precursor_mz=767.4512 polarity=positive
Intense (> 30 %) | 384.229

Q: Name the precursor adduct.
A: [2M+H]+
Q: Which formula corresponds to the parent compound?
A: C22H29N3O3
Q: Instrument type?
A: Bruker timsTOF Pro 2
Q: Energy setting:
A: 20 eV
Q: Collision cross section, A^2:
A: 291.3
